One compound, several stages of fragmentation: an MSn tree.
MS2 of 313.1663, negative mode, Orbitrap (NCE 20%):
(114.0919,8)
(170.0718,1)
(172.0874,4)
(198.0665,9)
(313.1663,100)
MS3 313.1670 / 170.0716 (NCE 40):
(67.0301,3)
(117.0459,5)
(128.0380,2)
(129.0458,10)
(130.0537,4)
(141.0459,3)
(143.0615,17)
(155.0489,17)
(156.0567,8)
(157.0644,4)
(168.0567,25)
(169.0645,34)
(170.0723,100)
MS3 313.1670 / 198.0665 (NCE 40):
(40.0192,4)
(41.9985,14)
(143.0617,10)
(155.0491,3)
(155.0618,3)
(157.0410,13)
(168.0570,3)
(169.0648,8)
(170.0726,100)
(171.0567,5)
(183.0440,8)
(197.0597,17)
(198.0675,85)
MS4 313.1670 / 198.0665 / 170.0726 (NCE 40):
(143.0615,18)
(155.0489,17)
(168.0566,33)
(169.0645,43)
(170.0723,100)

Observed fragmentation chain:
C17H21N4O2-, minus C7H13NO2 gives C10H8N3-
C17H21N4O2-, minus C6H13NO gives C11H8N3O-, minus CO gives C10H8N3-
1. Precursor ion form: [M-H]-
2. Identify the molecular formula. C17H22N4O2
3. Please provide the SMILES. Cn1ccnc1-c1cccc(NC(=O)N2CCCC(CO)C2)c1
